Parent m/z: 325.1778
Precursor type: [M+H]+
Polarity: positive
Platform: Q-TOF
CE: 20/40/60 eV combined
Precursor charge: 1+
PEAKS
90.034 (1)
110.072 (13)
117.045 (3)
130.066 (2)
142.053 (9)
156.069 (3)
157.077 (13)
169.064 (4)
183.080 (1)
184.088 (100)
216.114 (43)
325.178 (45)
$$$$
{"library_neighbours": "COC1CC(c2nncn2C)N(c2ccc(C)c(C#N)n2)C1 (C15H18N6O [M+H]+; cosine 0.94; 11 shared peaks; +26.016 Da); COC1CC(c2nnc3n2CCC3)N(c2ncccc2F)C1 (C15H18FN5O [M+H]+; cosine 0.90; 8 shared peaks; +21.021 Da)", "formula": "C17H20N6O", "fragments": "216.114 C12H14N3O+, 184.088 C11H10N3+, 157.077 C10H9N2+, 156.069 C10H8N2+, 142.053 C9H6N2+, 117.045 C7H5N2+, 110.072 C5H8N3+", "smiles": "COC1CC(c2nnc3n2CCC3)N(c2ccc(C)c(C#N)n2)C1"}
